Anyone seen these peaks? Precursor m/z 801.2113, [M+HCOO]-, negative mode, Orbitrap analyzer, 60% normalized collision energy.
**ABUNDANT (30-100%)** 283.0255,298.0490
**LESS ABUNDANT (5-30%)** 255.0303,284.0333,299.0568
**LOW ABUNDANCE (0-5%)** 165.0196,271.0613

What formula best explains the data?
C33H40O20
Which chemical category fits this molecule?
Phenylpropanoids and polyketides / Flavonoids
Connectivity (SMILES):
COc1cc(O)c2c(=O)c(OC3OC(CO)C(O)C(O)C3OC3OCC(O)(CO)C3O)c(-c3ccc(OC4OC(CO)C(O)C(O)C4O)cc3)oc2c1
Name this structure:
Complanatoside b
